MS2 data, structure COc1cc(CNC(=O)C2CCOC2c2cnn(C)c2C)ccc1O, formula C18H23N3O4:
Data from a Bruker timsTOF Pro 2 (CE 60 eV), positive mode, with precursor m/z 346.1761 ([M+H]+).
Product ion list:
strong (> 30 %) | 94.0418 / 122.0366 / 137.0601 [C8H9O2+]
medium (5–30 %) | 109.0768 [C6H9N2+] / 135.0923 [C8H11N2+]
weak (≤ 5 %) | 77.0389 [C6H5+] / 84.0447 [C4H6NO+] / 91.0549 [C7H7+] / 97.0766 [C5H9N2+] / 121.0770 [C7H9N2+] / 123.0925 [C7H11N2+]
CCS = 175.2
